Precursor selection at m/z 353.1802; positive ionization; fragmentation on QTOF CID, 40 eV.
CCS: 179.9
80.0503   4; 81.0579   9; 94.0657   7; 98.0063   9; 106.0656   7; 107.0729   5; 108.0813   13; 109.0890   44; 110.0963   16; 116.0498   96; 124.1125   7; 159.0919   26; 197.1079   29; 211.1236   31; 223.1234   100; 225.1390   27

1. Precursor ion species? [M+H]+
2. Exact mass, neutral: 352.1722
3. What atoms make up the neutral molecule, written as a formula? C20H24N4S
4. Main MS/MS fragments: 225.1390 C15H17N2+, 223.1234 C15H15N2+, 211.1236 C14H15N2+, 197.1079 C13H13N2+, 159.0919 C10H11N2+, 116.0498 C8H6N+, 110.0963 C7H12N+, 109.0890 C7H11N+
5. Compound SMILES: CN(Cc1nccs1)C1CC12CCN(Cc1cccc(C#N)c1)CC2
